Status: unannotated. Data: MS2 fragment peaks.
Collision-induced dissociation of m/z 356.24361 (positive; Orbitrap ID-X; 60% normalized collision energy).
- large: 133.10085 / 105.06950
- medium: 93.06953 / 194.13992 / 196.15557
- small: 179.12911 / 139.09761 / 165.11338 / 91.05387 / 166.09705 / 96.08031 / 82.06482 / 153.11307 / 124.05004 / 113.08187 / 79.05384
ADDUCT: [M+H]+
NEUTRAL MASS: 355.2372
FORMULA: C20H29N5O
GROUPS: amide, benzene ring, piperidine
SMILES: Cc1ccc(C(C)(C)C(=O)N2CCC(c3nc(N(C)C)n[nH]3)CC2)cc1
